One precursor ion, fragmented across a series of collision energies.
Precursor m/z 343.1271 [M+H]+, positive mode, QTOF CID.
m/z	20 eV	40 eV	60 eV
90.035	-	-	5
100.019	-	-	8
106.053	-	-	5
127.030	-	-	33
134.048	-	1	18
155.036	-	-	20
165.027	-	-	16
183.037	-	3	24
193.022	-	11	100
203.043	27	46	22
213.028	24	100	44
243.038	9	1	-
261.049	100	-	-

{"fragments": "261.049 C10H8F3N2O3+, 213.028 C9H4F3N2O+, 203.043 C8H6F3N2O+", "formula": "C16H17F3N2O3", "smiles": "O=C(COC1CCCCC1)Nc1cccc2oc(C(F)(F)F)nc12"}
